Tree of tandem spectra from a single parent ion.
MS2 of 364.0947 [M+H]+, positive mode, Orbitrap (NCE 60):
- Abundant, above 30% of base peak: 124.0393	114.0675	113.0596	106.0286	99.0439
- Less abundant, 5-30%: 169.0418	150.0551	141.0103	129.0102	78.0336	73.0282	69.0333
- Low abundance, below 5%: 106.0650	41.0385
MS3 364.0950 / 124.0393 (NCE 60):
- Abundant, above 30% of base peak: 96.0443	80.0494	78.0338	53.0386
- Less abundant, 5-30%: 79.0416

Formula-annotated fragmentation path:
C18H19ClNO5+, minus C12H13ClO3 gives C6H6NO2+
Molecular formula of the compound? C18H18ClNO5
How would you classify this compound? Phenoxyacetic acid derivatives
What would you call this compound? Etofibrate
Inferred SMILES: CC(C)(Oc1ccc(Cl)cc1)C(=O)OCCOC(=O)c1cccnc1
